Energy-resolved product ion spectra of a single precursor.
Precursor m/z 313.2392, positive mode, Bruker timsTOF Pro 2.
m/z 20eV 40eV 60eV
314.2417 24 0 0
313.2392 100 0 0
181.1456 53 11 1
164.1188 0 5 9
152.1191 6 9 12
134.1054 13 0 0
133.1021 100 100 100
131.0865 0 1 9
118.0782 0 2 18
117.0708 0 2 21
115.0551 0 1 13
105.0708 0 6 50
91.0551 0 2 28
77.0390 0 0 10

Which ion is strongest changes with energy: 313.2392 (C19H29N4+) at the low end, 133.1021 (C10H13+) at the high end.
1. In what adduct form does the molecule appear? [M+H]+
2. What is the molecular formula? C19H28N4
3. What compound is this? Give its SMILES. C(NCCc1nnc2n1CCCCC2)c1c(C)cc(C)cc1C
